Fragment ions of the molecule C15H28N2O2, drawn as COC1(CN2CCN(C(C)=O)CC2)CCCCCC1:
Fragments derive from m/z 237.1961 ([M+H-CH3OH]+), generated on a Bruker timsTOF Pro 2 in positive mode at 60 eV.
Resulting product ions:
65.039 (24)
67.055 (55)
70.065 (100)
77.039 (32)
79.054 (80)
81.070 (49)
82.065 (43)
91.055 (54)
94.066 (20)
99.092 (29)
108.080 (22)
112.076 (69)
CCS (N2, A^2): 161.0
